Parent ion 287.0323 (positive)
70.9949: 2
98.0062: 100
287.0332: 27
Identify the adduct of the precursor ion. [M+H]+
Formulas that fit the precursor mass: C11H11FN2O2S2 (+1.5 ppm), C12H7N4O3P (-1.9 ppm), C11H6N6O2S (-7.9 ppm); 60 CHNOPSFCl formulas within 10 ppm
Molecular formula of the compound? C11H11FN2O2S2
Identify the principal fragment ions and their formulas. 98.0062 C4H4NS+
Molecular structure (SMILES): CN(Cc1cscn1)S(=O)(=O)c1ccc(F)cc1
MS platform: Bruker timsTOF Pro 2
Collision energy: 20 eV
CCS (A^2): 158.1
